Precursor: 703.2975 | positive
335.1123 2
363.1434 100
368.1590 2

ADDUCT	[2M+Na]+
FORMULA	C18H20N4O3
PRECURSOR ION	C36H40N8NaO6+
FRAGMENTS	363.1434 C18H20N4NaO3+
SMILES	O=C(c1cn(C2COCC2O)nn1)N1CC2(CCC2)c2ccccc21
NAME	(3S,4R)-4-[4-({1',2'-dihydrospiro[cyclobutane-1,3'-indol]-1'-yl}carbonyl)-1H-1,2,3-triazol-1-yl]oxolan-3-ol
INSTRUMENT	Bruker timsTOF Pro 2
COLLISION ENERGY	stepped 20/40/60 eV
CCS	277.4
